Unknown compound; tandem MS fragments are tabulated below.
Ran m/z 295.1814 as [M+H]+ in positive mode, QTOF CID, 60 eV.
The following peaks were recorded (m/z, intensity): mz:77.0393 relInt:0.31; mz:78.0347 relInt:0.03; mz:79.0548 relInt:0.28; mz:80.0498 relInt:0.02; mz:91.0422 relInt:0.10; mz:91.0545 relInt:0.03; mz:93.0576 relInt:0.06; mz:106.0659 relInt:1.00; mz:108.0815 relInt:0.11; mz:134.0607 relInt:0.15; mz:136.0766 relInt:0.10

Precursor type [M+H]+; M(neutral) = 295.1814 - 1.0073 = 294.1741 Da.
Formula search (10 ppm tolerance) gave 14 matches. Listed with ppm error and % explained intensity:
C16H23FN2O2 -0.8 ppm, 100%
C19H22N2O +3.1 ppm, 100%
C16H26N2OS -8.4 ppm, 100%
Fragment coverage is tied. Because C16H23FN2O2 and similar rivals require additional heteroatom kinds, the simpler C19H22N2O is chosen (+3.1 ppm; RDBE 10).
Major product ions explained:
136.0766 C8H10NO+, loss of C11H13N
134.0607 C8H8NO+, loss of C11H15N
108.0815 C7H10N+, loss of C12H13NO
106.0659 C7H8N+, loss of C12H15NO
93.0576 C6H7N+, loss of C13H16NO
91.0422 C6H5N+, loss of C13H18NO
79.0548 C6H7+, loss of C13H16N2O
78.0347 C5H4N+, loss of C14H19NO
77.0393 C6H5+, loss of C13H18N2O; phenyl
Fragmentation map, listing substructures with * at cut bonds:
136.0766 *C(=O)c1ccc(C)nc1C
134.0607 *C(=O)c1ccc(C)nc1C
108.0815 *c1ccc(C)nc1C
106.0659 *c1ccc(C)nc1C
Compound: 2,6-dimethyl-3-(4-phenylpiperidine-1-carbonyl)pyridine. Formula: C19H22N2O. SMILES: c1cccc(C2CCN(C(=O)c3ccc(C)nc3C)CC2)c1.
